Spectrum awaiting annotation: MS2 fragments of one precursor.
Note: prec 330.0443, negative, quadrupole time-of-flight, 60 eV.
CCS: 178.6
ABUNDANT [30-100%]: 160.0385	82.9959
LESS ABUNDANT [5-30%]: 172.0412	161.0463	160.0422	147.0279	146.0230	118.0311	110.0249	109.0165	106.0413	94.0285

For [M-H]- the neutral molecule weighs 330.0443 + 1.0073 = 331.0516.
Taking C16H13NO5S from the 82 candidates at 10 ppm (+0.4 ppm error, RDBE 11).
Key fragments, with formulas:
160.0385 C9H6NO2-, loss of C7H6O3S
110.0249 C5H4NO2-, loss of C11H8O3S
109.0165 C5H3NO2-, loss of C11H9O3S
94.0285 C5H4NO-, loss of C11H8O4S
82.9959 C4H3S-, loss of C12H9NO5
The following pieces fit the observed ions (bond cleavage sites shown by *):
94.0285 *N(*)Cc1ccco1
82.9959 *c1cccs1
Formula C16H13NO5S - structure O=C(O)c1ccc(C(=O)N(Cc2ccco2)Cc2cccs2)o1.
